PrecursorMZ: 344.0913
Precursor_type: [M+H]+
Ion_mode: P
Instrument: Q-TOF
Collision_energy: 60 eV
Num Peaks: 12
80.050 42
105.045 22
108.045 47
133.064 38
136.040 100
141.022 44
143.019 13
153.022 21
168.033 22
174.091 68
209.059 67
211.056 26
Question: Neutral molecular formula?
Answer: C16H14ClN5O2
Question: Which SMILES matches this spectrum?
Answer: Cc1ccc(C(=O)Nc2ccc(-c3n[nH]c(C)n3)c(Cl)c2)c(=O)[nH]1
Question: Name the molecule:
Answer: N-[3-chloro-4-(5-methyl-1H-1,2,4-triazol-3-yl)phenyl]-6-methyl-2-oxo-1,2-dihydropyridine-3-carboxamide
